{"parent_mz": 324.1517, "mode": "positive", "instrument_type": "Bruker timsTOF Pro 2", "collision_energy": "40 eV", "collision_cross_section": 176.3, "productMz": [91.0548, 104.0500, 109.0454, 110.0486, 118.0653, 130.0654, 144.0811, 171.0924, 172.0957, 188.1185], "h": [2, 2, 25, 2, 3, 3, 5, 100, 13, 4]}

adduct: [M+H]+
formula: C19H18FN3O
smiles: O=C(Cc1cccc(F)c1)NCCc1ccn(-c2ccccc2)n1
name: 2-(3-fluorophenyl)-N-[2-(1-phenyl-1H-pyrazol-3-yl)ethyl]acetamide
